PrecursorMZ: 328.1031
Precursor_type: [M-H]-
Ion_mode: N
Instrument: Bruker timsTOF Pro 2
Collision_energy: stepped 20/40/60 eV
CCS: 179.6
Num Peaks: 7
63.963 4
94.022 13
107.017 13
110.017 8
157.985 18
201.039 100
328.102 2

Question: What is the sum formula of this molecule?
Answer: C15H20FNO4S
Question: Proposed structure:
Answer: CC(C)S(=O)(=O)c1ccc(F)c(C(=O)NC2CCCOC2)c1
